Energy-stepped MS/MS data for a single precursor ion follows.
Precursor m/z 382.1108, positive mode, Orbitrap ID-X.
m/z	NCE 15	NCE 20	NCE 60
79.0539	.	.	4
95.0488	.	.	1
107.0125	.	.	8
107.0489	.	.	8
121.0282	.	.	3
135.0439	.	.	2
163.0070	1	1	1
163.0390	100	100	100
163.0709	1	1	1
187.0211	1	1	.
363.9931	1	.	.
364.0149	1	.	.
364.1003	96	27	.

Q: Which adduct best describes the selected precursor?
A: [M+H]+
Q: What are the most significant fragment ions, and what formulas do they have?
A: 364.1003 C21H18NO3S+, 163.0390 C9H7O3+
Q: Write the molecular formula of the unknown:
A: C21H19NO4S
Q: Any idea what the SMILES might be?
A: c1(C(=O)NCC(O)c2ccc(-c3cccs3)cc2)cccc2c1OCCO2
